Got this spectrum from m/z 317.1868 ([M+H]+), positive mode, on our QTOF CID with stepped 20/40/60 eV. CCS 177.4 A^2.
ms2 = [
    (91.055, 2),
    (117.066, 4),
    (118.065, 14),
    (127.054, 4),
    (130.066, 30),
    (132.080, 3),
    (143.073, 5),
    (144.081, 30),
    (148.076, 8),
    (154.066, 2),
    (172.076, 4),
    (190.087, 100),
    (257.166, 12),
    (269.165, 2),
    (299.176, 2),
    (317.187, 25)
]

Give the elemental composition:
C18H24N2O3
Major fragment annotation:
257.166 C16H21N2O+, 190.087 C11H12NO2+, 144.081 C10H10N+, 130.066 C9H8N+, 118.065 C8H8N+
Candidate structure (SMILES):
CC1CCN(C(=O)CN2CC(CC(=O)O)c3ccccc32)CC1
